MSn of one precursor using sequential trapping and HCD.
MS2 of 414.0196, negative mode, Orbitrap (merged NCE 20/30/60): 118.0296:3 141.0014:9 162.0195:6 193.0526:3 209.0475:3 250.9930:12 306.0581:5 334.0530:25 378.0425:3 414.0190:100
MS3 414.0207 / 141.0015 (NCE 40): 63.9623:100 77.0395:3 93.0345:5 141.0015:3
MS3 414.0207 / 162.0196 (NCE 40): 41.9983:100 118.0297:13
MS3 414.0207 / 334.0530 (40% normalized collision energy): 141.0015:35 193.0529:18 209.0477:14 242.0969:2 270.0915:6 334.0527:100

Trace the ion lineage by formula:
C20H13ClNO5S-, minus C14H8ClNO3 gives C6H5O2S-
C20H13ClNO5S-, minus C12H9ClO2S gives C8H4NO3-
C20H13ClNO5S-, minus CHClO2 gives C19H12NO3S-
- Precursor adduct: [M-H]-
- Empirical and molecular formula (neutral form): C20H14ClNO5S
- What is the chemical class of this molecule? Benzene and substituted derivatives / Anilides
- Canonical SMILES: O=C(Nc1ccccc1C(=O)O)c1cc(S(=O)(=O)c2ccccc2)ccc1Cl
